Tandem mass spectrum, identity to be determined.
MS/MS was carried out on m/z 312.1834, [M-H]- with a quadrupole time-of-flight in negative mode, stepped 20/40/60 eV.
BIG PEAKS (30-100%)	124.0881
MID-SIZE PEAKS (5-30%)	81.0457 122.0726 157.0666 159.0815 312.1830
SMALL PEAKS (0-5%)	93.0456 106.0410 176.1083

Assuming [M-H]-, what neutral mass results? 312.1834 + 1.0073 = 313.1907 Da.
10 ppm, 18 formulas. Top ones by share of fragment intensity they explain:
C17H23N5O +1.3 ppm, 100%
C14H24FN5O2 -2.3 ppm, 100%
C15H28N3O2P -4.0 ppm, 90%
C16H28ClN3O -4.5 ppm, 81%
C14H27N5OS -9.4 ppm, 90%
Fragment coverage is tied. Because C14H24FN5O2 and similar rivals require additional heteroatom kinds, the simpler C17H23N5O is chosen (+1.3 ppm; RDBE 9).
Formulas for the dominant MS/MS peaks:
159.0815 C11H11O-, loss of C6H11N5
157.0666 C11H9O-, loss of C6H13N5
124.0881 C6H10N3-, loss of C11H12N2O
122.0726 C6H8N3-, loss of C11H14N2O
81.0457 C4H5N2-, loss of C13H17N3O
Substructures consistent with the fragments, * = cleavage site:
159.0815 *C(=O)CCc1ccc(C)cc1C
81.0457 *NC1CNCC1*
This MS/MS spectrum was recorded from Cc1ccc(CCC(=O)NC2CNCC2n2ccnn2)c(C)c1, which has the formula C17H23N5O.
